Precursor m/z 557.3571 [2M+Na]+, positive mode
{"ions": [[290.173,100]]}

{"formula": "C15H25NO3", "fragments": "290.173 C15H25NNaO3+", "instrument": "Bruker timsTOF Pro 2", "collision_energy": "stepped 20/40/60 eV", "ccs": "245.2"}
